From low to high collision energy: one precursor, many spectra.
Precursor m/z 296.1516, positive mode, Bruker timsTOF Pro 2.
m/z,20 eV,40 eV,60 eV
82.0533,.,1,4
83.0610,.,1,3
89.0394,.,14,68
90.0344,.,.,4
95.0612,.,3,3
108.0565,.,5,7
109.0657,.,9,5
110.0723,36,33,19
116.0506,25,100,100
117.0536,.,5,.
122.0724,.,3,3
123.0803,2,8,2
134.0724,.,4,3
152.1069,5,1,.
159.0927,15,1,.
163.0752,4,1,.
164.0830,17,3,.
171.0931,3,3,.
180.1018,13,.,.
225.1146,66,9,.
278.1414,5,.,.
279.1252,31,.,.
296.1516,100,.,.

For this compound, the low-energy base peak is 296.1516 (C16H18N5O+) and the high-energy base peak is 116.0506 (C8H6N+).
Adduct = [M+H]+
Fragments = 279.1252 C16H15N4O+, 225.1146 C13H13N4+, 180.1018 C8H12N4O+, 164.0830 C8H10N3O+, 159.0927 C10H11N2+, 116.0506 C8H6N+, 110.0723 C5H8N3+, 89.0394 C7H5+
Formula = C16H17N5O
Smiles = C1(=O)C(NCc2ccc(C#N)cc2)CCN1c1cnn(C)c1
